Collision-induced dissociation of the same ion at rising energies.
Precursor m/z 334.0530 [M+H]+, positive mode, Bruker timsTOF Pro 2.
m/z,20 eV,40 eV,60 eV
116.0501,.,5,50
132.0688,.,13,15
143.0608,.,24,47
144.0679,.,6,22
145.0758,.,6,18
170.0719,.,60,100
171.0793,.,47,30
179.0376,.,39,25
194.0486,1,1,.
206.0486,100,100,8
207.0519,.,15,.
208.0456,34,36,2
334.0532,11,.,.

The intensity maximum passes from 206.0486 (C10H9ClN3+) at low energy to 170.0719 (C10H8N3+) at high energy.
1. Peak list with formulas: 206.0486 C10H9ClN3+, 170.0719 C10H8N3+, 143.0608 C9H7N2+, 132.0688 C8H8N2+
2. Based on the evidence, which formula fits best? C14H12ClN5OS
3. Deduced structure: Cc1ccc(CNC(=O)c2cscn2)c(-n2cc(Cl)cn2)n1
